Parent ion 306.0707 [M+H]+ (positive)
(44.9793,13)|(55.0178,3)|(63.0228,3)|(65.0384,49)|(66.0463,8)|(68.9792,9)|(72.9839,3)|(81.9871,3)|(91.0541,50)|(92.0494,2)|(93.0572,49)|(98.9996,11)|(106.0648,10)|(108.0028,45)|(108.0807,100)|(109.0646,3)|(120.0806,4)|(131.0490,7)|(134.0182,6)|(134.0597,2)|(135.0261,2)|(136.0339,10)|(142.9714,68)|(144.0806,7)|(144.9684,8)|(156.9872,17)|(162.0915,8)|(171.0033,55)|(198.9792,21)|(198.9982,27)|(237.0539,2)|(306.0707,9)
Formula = C16H16ClNOS
Precursor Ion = C16H17ClNOS+
Rdbe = 9
Smiles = N(C(=O)CCSc1ccc(Cl)cc1)c1ccc(C)cc1
Instrument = Orbitrap ID-X, MSn scans merged into one pseudo-MS2
Collision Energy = stepped or merged NCE 15/20/40/60
